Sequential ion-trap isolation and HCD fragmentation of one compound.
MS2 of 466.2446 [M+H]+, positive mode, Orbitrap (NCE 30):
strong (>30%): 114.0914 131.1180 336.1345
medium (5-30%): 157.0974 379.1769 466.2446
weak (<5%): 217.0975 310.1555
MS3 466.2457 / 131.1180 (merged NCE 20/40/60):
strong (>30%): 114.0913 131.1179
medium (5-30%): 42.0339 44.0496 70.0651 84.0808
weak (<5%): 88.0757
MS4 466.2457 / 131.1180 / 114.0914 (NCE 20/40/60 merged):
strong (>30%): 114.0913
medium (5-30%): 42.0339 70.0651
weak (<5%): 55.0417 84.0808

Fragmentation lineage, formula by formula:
C25H32N5O4+, minus C19H17N3O3 gives C6H15N2O+, minus H3N gives C6H12NO+
Formula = C25H31N5O4
Smiles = c1cc(NC(=O)NCCN2CCOCC2)ccc1C(=O)C=Cc1cccc(N2CCOCC2)n1
